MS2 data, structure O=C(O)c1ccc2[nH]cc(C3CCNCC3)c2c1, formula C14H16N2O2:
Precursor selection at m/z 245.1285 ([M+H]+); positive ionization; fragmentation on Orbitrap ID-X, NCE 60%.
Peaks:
(42.0337,21.2) (53.0383,2.6) (55.0540,100.0) (56.0492,96.3) (57.0696,2.3)
(67.0539,9.9) (82.0648,9.7) (84.0804,47.5) (117.0569,3.6) (118.0648,2.2)
(144.0439,4.1) (150.0546,13.1) (171.0546,7.1)
